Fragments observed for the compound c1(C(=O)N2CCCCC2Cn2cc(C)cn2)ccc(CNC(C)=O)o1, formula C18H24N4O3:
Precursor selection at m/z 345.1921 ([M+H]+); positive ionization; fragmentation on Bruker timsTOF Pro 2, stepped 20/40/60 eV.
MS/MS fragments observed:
Ion m/z|rel_int
345.1921|5
263.1397|100
205.1099|3
166.0506|18
126.0920|4
96.0446|13
78.0338|4
CCS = 176.6
